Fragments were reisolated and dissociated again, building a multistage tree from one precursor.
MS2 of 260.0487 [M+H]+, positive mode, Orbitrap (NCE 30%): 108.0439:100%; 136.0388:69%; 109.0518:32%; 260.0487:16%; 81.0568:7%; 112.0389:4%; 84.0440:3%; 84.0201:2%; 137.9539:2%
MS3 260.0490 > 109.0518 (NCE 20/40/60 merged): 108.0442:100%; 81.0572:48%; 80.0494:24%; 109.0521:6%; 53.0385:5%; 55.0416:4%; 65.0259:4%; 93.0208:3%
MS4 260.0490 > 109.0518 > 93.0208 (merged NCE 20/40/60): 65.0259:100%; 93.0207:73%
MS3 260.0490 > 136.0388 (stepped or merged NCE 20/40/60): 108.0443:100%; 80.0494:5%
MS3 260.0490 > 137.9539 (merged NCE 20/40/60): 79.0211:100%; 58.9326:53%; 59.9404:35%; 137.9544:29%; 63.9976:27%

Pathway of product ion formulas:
C12H10N3O2S+ -(C6H3N2OS)-> C6H7NO+ -(CH4)-> C5H3NO+
- Formula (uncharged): C12H9N3O2S
- Deduced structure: Cn1c(-c2nc(-c3ccsc3)no2)cccc1=O
